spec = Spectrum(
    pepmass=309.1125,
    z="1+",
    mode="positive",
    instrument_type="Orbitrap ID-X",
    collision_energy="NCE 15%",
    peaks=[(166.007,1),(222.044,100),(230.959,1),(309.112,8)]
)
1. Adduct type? [M+H]+
2. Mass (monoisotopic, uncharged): 308.1055
3. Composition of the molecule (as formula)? C12H16N6O2S
4. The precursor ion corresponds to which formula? C12H17N6O2S+
5. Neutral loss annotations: C4H9NO (morpholine) to 222.044
6. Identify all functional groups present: amide; thioether; morpholine; pyrimidine
7. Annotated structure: CCn1nnc2c(SCC(=O)N3CCOCC3)ncnc21
